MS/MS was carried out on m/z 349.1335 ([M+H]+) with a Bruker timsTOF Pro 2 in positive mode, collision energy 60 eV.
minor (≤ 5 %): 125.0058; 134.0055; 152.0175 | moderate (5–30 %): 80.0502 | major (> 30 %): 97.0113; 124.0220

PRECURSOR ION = C16H21N4O3S+
FORMULA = C16H20N4O3S
SMILES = CC(C)c1nnc(C2COCCN2C(=O)c2scnc2C2CC2)o1
